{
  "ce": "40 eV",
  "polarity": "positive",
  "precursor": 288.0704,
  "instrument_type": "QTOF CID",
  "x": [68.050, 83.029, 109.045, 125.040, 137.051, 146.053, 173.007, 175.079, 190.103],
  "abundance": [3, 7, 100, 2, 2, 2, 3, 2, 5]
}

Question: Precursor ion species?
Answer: [M+H]+
Question: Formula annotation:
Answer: C12H14FNO4S
Question: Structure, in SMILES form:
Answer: Cc1cc(F)ccc1S(=O)(=O)N1CCC(C(=O)O)C1
